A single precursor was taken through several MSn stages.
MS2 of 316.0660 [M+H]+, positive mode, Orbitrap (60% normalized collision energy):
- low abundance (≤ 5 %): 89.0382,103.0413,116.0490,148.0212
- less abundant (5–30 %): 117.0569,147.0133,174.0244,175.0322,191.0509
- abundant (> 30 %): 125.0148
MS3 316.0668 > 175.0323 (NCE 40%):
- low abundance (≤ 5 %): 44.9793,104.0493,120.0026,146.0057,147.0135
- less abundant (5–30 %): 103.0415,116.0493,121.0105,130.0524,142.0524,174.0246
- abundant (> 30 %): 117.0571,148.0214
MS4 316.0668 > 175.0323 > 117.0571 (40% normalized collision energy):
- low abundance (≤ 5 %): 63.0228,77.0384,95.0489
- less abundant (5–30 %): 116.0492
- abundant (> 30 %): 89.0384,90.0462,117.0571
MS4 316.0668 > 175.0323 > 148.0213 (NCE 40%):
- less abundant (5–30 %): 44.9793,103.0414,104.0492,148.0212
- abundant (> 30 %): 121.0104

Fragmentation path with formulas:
C16H15ClN3S+ -(C7H8ClN)-> C9H7N2S+ -(CHN)-> C8H6NS+
Identify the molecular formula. C16H14ClN3S
Please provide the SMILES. Nn1cc(-c2ccccc2)nc1SCc1ccccc1Cl
Proper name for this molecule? 2-[(2-chlorobenzyl)sulfanyl]-4-phenyl-1H-imidazol-1-amine
